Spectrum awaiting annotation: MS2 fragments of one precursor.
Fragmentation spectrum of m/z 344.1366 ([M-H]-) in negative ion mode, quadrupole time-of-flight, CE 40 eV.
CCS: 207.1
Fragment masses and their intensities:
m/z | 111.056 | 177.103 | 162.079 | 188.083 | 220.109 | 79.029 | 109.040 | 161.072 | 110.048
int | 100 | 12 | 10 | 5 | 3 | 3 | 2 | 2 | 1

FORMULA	C16H19N5O4
NAME	5-({1-[5-(propan-2-yl)-1,2,4-oxadiazol-3-yl]cyclopentyl}carbamoyl)pyrazine-2-carboxylic acid
SMILES	CC(C)c1nc(C2(NC(=O)c3cnc(C(=O)O)cn3)CCCC2)no1
